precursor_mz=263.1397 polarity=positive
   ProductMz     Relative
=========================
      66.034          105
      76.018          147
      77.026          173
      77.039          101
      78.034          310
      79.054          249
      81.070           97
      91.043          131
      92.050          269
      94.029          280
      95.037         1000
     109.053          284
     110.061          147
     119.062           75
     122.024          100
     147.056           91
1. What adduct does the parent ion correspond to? [M+H]+
2. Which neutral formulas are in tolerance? C7H18N8OS (0.0 ppm), C14H18N2O3 (+2.6 ppm), C12H20F2N2S (+3.4 ppm); 13 CHNOPSFCl formulas within 10 ppm
3. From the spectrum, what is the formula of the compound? C14H18N2O3
4. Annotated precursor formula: C14H19N2O3+
5. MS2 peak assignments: 109.053 C6H7NO+, 95.037 C5H5NO+, 78.034 C5H4N+
6. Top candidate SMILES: O=C(c1cc[nH]c(=O)c1)N1CCOCC12CCCC2
7. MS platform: Bruker timsTOF Pro 2
8. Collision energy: 60 eV
9. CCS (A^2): 167.2
